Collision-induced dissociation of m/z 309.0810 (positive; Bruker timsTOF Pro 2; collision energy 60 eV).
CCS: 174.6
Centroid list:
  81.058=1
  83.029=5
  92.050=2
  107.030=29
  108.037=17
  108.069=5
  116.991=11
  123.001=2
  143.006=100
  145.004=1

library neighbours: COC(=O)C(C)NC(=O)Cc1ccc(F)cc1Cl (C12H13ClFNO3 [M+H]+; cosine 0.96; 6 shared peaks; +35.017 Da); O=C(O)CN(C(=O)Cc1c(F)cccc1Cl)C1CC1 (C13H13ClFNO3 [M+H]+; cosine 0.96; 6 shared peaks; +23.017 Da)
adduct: [M+H]+
candidate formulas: C15H14ClFN2O2 (+3.1 ppm), C15H16O5S (+6.1 ppm), C18H10F2N2O (-7.8 ppm), C16H9FN4O2 (+9.0 ppm); 65 CHNOPSFCl formulas within 10 ppm
formula: C15H14ClFN2O2
fragments: 143.006 C7H5ClF+, 108.037 C7H5F+, 107.030 C7H4F+
smiles: O=C(CO)Nc1cccc(NCc2ccc(Cl)c(F)c2)c1
